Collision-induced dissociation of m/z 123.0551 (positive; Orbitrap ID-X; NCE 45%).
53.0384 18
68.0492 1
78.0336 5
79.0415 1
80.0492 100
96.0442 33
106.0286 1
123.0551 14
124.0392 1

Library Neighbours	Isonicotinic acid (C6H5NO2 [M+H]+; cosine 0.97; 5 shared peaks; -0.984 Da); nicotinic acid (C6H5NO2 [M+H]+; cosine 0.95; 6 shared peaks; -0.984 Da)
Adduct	[M+H]+
Formula	C6H6N2O
Fragments	80.0492 C5H6N+; 78.0336 C5H4N+
Class	Pyridinecarboxylic acids and derivatives
Smiles	c1ccc(C(N)=O)cn1
Name	nicotinamide
Reported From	Homo sapiens, Crocus sativus, Mus musculus and 3 more
